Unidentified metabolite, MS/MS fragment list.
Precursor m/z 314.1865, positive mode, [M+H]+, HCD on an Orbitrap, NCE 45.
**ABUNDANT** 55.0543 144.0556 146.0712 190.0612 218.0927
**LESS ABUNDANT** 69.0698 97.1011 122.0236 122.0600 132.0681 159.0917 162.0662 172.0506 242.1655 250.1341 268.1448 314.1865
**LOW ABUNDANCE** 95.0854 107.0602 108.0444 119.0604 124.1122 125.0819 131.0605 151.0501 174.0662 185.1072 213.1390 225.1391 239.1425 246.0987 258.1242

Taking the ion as [M+H]+, the neutral mass is 314.1865 - 1.0073 = 313.1792 Da.
13 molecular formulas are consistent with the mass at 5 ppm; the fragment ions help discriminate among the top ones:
C9H25FN7O2P +0.3 ppm, 39%
C10H25ClFN7O -0.3 ppm, 37%
C18H23N3O2 +0.6 ppm, 98%
C11H23N9S -1.6 ppm, 50%
C8H21F2N9O2 +1.9 ppm, 38%
The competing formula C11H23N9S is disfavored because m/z 162.0662, explained by C18H23N3O2 as C8H8N3O+, is not a subformula ion of it.
Formula C18H23N3O2 matches the most product ion signal (+0.6 ppm, 9 rings plus double bonds).
MS2 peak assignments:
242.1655 C15H20N3+, loss of C3H4O2
218.0927 C11H12N3O2+, loss of C7H12
190.0612 C9H8N3O2+, loss of C9H16
162.0662 C8H8N3O+, loss of C10H16O
146.0712 C8H8N3+, loss of C10H16O2
144.0556 C8H6N3+, loss of C10H18O2
55.0543 C4H7+, loss of C14H17N3O2
These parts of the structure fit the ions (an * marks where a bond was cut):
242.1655 *c1nc2ccccc2nc1NC1CCC(C)CC1
218.0927 *Nc1nc2ccccc2nc1C(=O)OCC
190.0612 *Nc1nc2ccccc2nc1C(=O)O*
146.0712 *Nc1nc2ccccc2nc1*
Compound: c1(NC2CCC(C)CC2)nc2ccccc2nc1C(=O)OCC; Formula: C18H23N3O2
